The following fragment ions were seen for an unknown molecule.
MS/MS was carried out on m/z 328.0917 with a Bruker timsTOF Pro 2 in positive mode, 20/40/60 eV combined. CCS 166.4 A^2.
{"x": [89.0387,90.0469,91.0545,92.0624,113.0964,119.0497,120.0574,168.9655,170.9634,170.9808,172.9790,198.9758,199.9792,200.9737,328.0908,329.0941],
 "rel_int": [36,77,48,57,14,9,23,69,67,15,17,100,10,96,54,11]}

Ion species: [M+H]+. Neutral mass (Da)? 327.0834. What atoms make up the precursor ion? C15H23BrNO2+. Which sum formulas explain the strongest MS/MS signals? 198.9758 C8H8BrO+; 168.9655 C7H6Br+; 90.0469 C7H6+. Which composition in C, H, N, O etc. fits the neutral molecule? C15H22BrNO2. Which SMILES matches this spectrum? COc1c(Br)cccc1CNC(C)C1CCOCC1. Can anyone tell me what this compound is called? [(3-bromo-2-methoxyphenyl)methyl][1-(oxan-4-yl)ethyl]amine.
